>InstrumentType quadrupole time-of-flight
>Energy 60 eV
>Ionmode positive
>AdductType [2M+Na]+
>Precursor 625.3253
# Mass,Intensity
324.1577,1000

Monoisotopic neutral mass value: 301.1678
Top-ranked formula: C18H23NO3
What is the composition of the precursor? C36H46N2NaO6+
Major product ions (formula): 324.1577 C18H23NNaO3+
Determine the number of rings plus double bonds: 8
